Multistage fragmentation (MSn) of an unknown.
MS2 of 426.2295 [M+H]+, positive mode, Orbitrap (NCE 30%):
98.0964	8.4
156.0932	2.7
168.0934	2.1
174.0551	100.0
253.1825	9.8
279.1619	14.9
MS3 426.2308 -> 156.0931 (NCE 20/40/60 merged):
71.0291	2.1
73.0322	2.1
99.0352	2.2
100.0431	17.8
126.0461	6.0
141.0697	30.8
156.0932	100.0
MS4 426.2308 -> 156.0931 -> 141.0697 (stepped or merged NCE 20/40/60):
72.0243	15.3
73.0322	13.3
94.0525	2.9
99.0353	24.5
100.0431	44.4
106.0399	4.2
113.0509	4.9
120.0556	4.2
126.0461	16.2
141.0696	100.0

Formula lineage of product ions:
C23H29FN5O2+ -(C16H18N2O2)-> C7H11FN3+ -(CH3)-> C6H8FN3+
Question: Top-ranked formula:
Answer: C23H28FN5O2
Question: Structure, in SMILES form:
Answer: CCc1ncnc(N(C)CC2CCN(C(=O)c3[nH]c4ccccc4c3OC)CC2)c1F
